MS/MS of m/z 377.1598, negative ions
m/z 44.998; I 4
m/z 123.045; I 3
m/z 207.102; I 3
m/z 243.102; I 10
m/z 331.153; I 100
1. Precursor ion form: [M+HCOO]-
2. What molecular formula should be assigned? C19H24O5
3. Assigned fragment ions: 331.153 C19H23O5-; 243.102 C15H15O3-; 123.045 C7H7O2-
4. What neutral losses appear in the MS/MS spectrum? CH2O2 (formic acid from the adduct) to 331.153
5. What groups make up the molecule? phenol; alcohol; benzene ring
6. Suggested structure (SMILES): Cc1cc(O)cc(Oc2cc(C)c(CC(O)C(C)(C)O)c(O)c2)c1
7. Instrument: Orbitrap ID-X
8. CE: NCE 20%
